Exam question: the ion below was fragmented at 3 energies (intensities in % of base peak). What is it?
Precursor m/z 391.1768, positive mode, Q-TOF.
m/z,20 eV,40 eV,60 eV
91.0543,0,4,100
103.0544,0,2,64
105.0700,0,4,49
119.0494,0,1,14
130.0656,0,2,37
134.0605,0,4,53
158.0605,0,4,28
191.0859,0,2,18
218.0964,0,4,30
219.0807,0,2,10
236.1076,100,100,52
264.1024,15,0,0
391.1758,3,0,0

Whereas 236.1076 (C16H14NO+) is the most intense fragment under gentle conditions, 91.0543 (C7H7+) prevails under harsh ones.
Which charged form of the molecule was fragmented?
[M+H]+
Which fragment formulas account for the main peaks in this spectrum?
264.1024 C17H14NO2+; 236.1076 C16H14NO+; 219.0807 C16H11O+; 218.0964 C16H12N+; 191.0859 C15H11+; 158.0605 C10H8NO+; 134.0605 C8H8NO+; 130.0656 C9H8N+
Determine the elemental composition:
C22H22N4O3
Structure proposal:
N(C(=O)C(Cc1ccccc1)N1Cc2ccccc2C1=O)C(C)c1nc(C)no1
